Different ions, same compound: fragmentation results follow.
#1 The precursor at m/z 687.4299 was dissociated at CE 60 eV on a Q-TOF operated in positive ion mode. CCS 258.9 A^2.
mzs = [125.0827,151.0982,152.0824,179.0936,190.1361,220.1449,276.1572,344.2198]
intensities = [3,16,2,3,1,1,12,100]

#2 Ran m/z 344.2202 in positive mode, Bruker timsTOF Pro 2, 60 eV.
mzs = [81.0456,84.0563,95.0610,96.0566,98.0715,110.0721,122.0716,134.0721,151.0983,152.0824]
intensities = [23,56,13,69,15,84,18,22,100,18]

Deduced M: 343.2113 from 687.4299 as [2M+H]+; 343.2129 from 344.2202 as [M+H]+.
1. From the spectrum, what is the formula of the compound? C17H25N7O
2. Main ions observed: from the [M+H]+ precursor, 151.0983 C7H11N4+, 110.0721 C5H8N3+, 96.0566 C4H6N3+, 84.0563 C3H6N3+, 81.0456 C4H5N2+
3. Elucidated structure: N1(C)Cc2nnc(C)n2CC1C(=O)Nc1cnn(C2CCCC2)c1C
